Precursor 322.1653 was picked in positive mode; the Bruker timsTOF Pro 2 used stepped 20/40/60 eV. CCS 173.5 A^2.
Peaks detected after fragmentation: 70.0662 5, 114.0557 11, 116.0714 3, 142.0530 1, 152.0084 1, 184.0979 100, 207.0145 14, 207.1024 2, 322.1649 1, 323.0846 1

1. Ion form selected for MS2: [M+H]+
2. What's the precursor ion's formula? C17H24NO5+
3. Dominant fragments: 184.0979 C9H14NO3+, 114.0557 C5H8NO2+, 70.0662 C4H8N+
4. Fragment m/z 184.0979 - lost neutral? C8H10O2
5. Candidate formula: C17H23NO5
6. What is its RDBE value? 7
7. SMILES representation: CCOc1ccccc1OCCCC(=O)N1CCCC1C(=O)O
